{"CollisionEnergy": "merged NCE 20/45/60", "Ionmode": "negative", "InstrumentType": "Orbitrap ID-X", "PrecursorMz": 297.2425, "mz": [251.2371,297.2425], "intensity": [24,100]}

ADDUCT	[M-H]-
NEUTRAL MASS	298.2508
CANDIDATE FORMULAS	C18H34O3 (-3.4 ppm)
FORMULA	C18H34O3
FRAGMENTS	251.2371 C17H31O-
NEUTRAL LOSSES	CH2O2 (formic acid (or H2O + CO)) to 251.2371
SMILES	C(=CCCCCCCC(O)C(=O)O)CCCCCCCC
NAME	2-hydroxyoleic acid
